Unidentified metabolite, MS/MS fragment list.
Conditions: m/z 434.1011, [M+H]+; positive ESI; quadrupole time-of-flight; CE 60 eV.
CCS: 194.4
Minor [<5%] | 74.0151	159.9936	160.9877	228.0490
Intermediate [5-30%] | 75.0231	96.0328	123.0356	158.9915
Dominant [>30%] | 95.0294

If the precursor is [M+H]+, then M = 434.1011 - 1.0073 = 433.0938 Da.
We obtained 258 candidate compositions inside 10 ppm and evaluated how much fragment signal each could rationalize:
C17H21FNO9P +0.1 ppm, 100%
C20H18ClF2N5S -0.3 ppm, 100%
C16H17F2N3O9 +1.2 ppm, 100%
C13H18F3N3O10 -1.4 ppm, 100%
C20H20FN3O3S2 +1.9 ppm, 100%
C20H20FN3O3S2 or C16H17F2N3O9? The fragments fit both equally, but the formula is C20H20FN3O3S2 (+1.9 ppm, RDBE 12).
Breaking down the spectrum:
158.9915 C6H4FO2S+, loss of C14H17N3OS
95.0294 C6H4F+, loss of C14H17N3O3S2
75.0231 C6H3+, loss of C14H18FN3O3S2
Assign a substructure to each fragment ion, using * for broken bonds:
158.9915 *S(=O)(=O)c1ccc(F)cc1
95.0294 *c1ccc(F)cc1
Solution: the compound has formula C20H20FN3O3S2 and SMILES N#CCCSc1ccccc1NC(=O)C1CCCN1S(=O)(=O)c1ccc(F)cc1.
Note: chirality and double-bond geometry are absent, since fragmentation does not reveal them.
